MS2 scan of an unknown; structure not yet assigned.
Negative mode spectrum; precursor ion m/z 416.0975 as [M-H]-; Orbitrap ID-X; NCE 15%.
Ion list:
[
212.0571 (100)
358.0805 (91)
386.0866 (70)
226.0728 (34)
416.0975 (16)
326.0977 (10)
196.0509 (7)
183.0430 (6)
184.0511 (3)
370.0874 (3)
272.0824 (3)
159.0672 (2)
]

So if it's [M-H]-, the molecule itself is 416.0975 + 1.0073 = 417.1048 Da.
Note: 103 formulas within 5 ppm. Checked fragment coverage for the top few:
C19H14F3N5O3 -0.2 ppm, 100%
C10H16F4N9O3P -0.5 ppm, 100%
C13H16FN7O8 +0.8 ppm, 100%
C14H20FN7O3S2 -1.3 ppm, 100%
C11H18F3N7O5S +1.3 ppm, 100%
Fragment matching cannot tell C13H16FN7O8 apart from C19H14F3N5O3; the correct formula is C19H14F3N5O3 (-0.2 ppm, RDBE 14).
Breaking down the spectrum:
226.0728 C11H8N5O-, loss of C8H5F3O2
212.0571 C10H6N5O-, loss of C9H7F3O2
Pieces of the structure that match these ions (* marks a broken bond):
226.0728 *Cn1cnc2c(nnn2-c2ccccc2)c1=O
212.0571 *n1cnc2c(nnn2-c2ccccc2)c1=O
With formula C19H14F3N5O3, the structure that explains the spectrum is O=c1c2nnn(-c3ccccc3)c2ncn1CC(O)c1ccc(OC(F)(F)F)cc1.
